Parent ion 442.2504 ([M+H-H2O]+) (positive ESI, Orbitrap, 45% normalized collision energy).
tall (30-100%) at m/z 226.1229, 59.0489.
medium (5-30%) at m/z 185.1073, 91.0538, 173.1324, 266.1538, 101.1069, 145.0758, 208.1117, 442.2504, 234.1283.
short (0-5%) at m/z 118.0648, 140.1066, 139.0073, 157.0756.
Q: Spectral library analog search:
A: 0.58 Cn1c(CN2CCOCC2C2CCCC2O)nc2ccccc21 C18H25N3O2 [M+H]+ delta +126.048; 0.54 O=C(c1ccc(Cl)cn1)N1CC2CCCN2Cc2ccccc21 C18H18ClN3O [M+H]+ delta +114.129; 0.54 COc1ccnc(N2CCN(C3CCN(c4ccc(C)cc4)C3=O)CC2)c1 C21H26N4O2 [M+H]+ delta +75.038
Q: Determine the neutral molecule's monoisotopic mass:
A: 459.2522
Q: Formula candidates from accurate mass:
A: C20H44Cl2N3O2P (-2.5 ppm), C28H33N3O3 (+3.3 ppm), C20H43ClFN3OS2 (+3.7 ppm), C17H33N9O6 (-3.7 ppm); 55 CHNOPSFCl formulas within 5 ppm
Q: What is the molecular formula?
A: C28H33N3O3
Q: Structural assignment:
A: COCc1ccc(-c2ccc(N(CC(N)C(C)OC)C(=O)C3CC3c3ccccn3)cc2)cc1
